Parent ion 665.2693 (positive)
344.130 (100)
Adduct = [2M+Na]+
Formula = C17H23NO3S
Fragments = 344.130 C17H23NNaO3S+
Instrument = Bruker timsTOF Pro 2
Collision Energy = 60 eV
Ccs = 271.9
